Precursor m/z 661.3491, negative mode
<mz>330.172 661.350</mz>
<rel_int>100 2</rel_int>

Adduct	[2M-H]-
Neutral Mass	331.1784
Formula	C19H25NO4
Fragments	330.172 C19H24NO4-
Instrument	Bruker timsTOF Pro 2
Collision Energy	20 eV
Ccs	252.6
